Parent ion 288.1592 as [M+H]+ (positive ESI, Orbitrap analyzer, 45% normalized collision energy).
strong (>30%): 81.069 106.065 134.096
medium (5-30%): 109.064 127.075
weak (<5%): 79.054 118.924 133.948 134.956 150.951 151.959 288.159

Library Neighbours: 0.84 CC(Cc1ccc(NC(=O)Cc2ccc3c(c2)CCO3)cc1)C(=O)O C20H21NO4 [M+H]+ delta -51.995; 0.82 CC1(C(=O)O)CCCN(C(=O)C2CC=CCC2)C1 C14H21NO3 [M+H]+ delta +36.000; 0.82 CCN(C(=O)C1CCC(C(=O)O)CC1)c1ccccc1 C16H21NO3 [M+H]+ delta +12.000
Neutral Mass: 287.1521
Formula: C17H21NO3
Smiles: O=C(O)C1CCC(C(=O)N2CCCc3ccccc32)CC1
